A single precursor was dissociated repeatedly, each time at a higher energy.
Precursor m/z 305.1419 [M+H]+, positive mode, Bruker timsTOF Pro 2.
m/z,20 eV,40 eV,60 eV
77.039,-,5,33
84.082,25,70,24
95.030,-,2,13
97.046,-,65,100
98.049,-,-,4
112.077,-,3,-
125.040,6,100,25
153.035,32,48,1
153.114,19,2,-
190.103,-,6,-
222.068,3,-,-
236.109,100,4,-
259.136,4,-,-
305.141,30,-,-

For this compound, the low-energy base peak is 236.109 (C13H15FNO2+) and the high-energy base peak is 97.046 (C6H6F+).
Q: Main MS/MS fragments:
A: 236.109 C13H15FNO2+, 153.114 C7H13N4+, 153.035 C8H6FO2+, 125.040 C7H6FO+, 97.046 C6H6F+, 95.030 C6H4F+, 84.082 C5H10N+
Q: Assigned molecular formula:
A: C15H17FN4O2
Q: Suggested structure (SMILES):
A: Fc1ccc(C(C(=O)O)N2CCCC(n3cncn3)C2)cc1
Q: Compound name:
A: 2-(4-fluorophenyl)-2-[3-(1H-1,2,4-triazol-1-yl)piperidin-1-yl]acetic acid
